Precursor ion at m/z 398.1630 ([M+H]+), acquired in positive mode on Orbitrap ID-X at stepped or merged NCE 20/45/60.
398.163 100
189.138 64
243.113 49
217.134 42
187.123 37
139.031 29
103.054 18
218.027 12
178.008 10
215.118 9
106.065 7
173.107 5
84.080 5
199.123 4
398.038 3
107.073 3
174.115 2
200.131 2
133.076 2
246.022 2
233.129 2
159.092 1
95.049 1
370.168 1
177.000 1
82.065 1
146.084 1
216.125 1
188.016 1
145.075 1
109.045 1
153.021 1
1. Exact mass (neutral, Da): 397.1557
2. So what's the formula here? C22H24ClN3O2
3. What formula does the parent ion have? C22H25ClN3O2+
4. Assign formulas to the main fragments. 243.113 C14H15N2O2+, 217.134 C13H17N2O+, 215.118 C13H15N2O+, 189.138 C12H17N2+, 187.123 C12H15N2+, 139.031 C8H8Cl+, 106.065 C7H8N+, 103.054 C8H7+
5. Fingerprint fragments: 84.080 = tetrahydropyridinium (piperidine type)
6. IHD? 12
7. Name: N-[2-(4-CHLOROPHENYL)ETHYL]-5-METHYL-6-OXO-5H,6H,6AH,7H,8H,9H,10H-PYRIDO[1,2-A]QUINOXALINE-3-CARBOXAMIDE
8. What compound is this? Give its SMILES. CN1C(=O)C2CCCCN2c2ccc(C(=O)NCCc3ccc(Cl)cc3)cc21
